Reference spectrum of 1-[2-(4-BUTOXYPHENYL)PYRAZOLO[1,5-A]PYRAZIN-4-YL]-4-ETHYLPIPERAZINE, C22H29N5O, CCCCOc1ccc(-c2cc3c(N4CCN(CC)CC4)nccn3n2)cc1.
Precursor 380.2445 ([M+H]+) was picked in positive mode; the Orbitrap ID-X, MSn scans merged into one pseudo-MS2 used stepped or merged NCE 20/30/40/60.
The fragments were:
98.0962 9
107.0602 3
134.0711 21
224.1056 42
252.1004 22
253.1082 25
309.1710 100
380.2442 50
